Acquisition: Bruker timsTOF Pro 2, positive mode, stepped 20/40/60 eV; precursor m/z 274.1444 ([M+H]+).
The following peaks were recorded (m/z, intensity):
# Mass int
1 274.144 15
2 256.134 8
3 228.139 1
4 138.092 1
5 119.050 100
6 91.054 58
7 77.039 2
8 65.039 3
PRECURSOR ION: C16H20NO3+
FRAGMENTS: 256.134 C16H18NO2+; 119.050 C8H7O+; 91.054 C7H7+
FORMULA: C16H19NO3
GROUPS: carboxylic acid; amide; benzene ring; piperidine
NAME: 6-(2-methylbenzoyl)-6-azaspiro[2.5]octane-1-carboxylic acid
SMILES: C1(C(=O)O)CC12CCN(C(=O)c1ccccc1C)CC2
